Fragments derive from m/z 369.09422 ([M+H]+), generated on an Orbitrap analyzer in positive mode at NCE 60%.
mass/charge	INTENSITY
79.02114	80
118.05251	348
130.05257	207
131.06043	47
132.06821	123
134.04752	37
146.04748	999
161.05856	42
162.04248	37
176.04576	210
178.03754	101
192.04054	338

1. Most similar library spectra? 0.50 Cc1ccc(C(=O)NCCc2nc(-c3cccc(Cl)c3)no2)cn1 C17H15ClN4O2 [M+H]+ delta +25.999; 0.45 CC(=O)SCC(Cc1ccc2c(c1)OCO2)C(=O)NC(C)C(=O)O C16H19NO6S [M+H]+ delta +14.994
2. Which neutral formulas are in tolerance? C16H12N6O5 (+0.1 ppm), C16H20N2O4S2 (+1.3 ppm), C11H15F3N6O3S (-2.4 ppm), C8H17Cl2F3N8O (+4.1 ppm), C16H15ClF2N4O2 (+4.8 ppm); 77 CHNOPSFCl formulas within 5 ppm
3. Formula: C16H12N6O5
4. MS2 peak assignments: 192.04054 C8H6N3O3+; 176.04576 C8H6N3O2+; 146.04748 C8H6N2O+; 130.05257 C8H6N2+; 118.05251 C7H6N2+
5. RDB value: 14
6. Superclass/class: Organoheterocyclic compounds / Benzimidazoles
7. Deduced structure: O=[N+]([O-])c1ccc2nc(COCc3nc4ccc([N+](=O)[O-])cc4[nH]3)[nH]c2c1
